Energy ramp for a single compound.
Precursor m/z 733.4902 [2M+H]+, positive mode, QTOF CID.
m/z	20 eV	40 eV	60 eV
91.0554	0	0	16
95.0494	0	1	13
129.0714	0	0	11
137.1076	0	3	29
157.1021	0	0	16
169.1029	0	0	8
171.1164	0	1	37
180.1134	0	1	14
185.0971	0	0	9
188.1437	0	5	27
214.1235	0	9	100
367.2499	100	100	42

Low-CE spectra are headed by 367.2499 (C22H31N4O+); high-CE spectra are headed by 214.1235 (C14H16NO+).
Question: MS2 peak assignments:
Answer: 367.2499 C22H31N4O+, 214.1235 C14H16NO+, 188.1437 C13H18N+, 180.1134 C9H14N3O+, 171.1164 C13H15+, 157.1021 C12H13+, 137.1076 C8H13N2+, 129.0714 C10H9+
Question: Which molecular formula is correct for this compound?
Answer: C22H30N4O
Question: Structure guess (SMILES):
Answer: Cc1nn(C)c(C)c1CCNC(=O)N1CC(c2ccccc2)C2CCCC21
